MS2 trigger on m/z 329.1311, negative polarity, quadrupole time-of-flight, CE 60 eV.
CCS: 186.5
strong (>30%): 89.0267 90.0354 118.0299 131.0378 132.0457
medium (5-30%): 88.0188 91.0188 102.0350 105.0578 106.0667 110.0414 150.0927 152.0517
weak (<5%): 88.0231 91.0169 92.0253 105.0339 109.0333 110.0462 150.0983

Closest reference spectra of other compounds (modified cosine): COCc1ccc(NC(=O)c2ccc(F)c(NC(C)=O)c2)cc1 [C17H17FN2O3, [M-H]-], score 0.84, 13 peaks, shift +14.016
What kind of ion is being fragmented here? [M-H]-
Monoisotopic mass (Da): 330.1380
Possible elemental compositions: C18H19FN2O3 (+1.2 ppm), C14H18N8S (+2.6 ppm), C16H24FO4P (-3.8 ppm), C14H25ClF2O4 (-7.8 ppm), C11H24FN2O6P (+8.4 ppm); 59 CHNOPSFCl formulas within 10 ppm
Write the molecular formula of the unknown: C18H19FN2O3
Parent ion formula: C18H18FN2O3-
MS2 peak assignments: 132.0457 C8H6NO-; 131.0378 C8H5NO-; 118.0299 C7H4NO-
Predicted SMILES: CCOCc1cccc(NC(=O)c2ccc(F)c(NC(C)=O)c2)c1
